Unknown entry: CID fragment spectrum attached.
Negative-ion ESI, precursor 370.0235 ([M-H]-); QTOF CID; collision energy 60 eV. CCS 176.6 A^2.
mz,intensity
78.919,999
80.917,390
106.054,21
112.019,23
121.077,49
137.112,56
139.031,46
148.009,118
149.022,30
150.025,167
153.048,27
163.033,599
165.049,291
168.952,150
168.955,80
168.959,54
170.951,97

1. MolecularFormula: C14H18BrN3O2S
2. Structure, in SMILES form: CCc1nn(C)c(CC)c1S(=O)(=O)Nc1ccc(Br)cc1
